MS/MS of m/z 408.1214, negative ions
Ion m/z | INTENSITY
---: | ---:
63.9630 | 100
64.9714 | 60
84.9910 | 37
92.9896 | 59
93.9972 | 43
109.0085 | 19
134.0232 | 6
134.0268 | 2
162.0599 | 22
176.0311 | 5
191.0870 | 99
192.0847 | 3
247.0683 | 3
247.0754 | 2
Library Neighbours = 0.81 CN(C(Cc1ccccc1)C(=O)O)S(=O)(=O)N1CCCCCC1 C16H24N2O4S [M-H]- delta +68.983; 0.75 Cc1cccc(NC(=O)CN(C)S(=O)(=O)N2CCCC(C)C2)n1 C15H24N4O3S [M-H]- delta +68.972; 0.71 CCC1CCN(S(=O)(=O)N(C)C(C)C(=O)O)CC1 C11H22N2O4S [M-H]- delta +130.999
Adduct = [M-H]-
Formula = C16H22F3N3O4S
Smiles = CC1CCN(S(=O)(=O)N(C)CC(=O)Nc2ccc(OC(F)(F)F)cc2)CC1
Instrument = Bruker timsTOF Pro 2
Collision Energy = 60 eV
Ccs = 188.1
